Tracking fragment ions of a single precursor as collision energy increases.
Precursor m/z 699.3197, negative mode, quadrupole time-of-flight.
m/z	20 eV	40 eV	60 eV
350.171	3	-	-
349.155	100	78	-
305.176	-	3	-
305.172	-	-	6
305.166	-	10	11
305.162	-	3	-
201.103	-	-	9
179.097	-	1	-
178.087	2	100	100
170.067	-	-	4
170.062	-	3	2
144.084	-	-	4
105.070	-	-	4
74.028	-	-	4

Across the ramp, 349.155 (C21H21N2O3-) is the base peak at the low end and 178.087 (C10H12NO2-) at the high end.
- PRECURSOR_TYPE: [2M-H]-
- Annotate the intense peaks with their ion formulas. 349.155 C21H21N2O3-; 305.166 C20H21N2O-; 178.087 C10H12NO2-
- What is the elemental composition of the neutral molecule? C21H22N2O3
- Please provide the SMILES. Cc1ccccc1CN(CC(=O)O)C(=O)Cc1c[nH]c2cccc(C)c12
